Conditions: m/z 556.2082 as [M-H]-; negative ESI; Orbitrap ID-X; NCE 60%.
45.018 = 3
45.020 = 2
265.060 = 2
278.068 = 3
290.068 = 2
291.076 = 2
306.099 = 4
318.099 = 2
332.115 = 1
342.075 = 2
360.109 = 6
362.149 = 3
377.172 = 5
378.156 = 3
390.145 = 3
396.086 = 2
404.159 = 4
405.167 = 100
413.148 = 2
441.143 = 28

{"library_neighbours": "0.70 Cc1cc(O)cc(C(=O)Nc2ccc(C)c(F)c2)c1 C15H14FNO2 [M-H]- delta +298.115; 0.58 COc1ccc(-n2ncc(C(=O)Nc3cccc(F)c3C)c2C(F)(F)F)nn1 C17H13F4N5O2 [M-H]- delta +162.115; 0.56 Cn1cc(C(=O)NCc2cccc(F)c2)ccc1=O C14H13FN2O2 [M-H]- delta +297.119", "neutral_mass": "557.2153", "candidate_formulas": "C26H32ClN7O5 (+0.2 ppm), C26H38Cl2FN5OS (-0.6 ppm), C17H38Cl2FN7O8 (+2.1 ppm), C23H32FN5O10 (+3.9 ppm), C19H37ClN7O8P (+4.5 ppm); 226 CHNOPSFCl formulas within 5 ppm", "formula": "C26H32ClN7O5", "precursor_ion": "C26H31ClN7O5-", "groups": "amide, methoxy, aniline nitrogen, benzene ring, pyridine, piperidine, pyrimidine", "smiles": "CNC(=O)COc1cc2cc(Nc3nc(N4CCC(C(=O)N(C)C)CC4)ncc3Cl)cc(OC)c2n(C)c1=O"}
